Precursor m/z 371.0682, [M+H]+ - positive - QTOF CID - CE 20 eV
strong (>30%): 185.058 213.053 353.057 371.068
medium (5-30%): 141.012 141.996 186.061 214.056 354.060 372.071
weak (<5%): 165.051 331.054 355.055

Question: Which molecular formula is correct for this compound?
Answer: C16H13F3N2O3S
Question: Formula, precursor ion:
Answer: C16H14F3N2O3S+
Question: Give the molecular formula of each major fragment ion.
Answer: 353.057 C16H12F3N2O2S+; 213.053 C11H8F3O+; 185.058 C10H8F3+; 141.996 C5H4NO2S+; 141.012 C5H5N2OS+
Question: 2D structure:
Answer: c1ccc(C(F)(F)F)cc1C1(C(=O)NCc2nc(C(=O)O)cs2)CC1
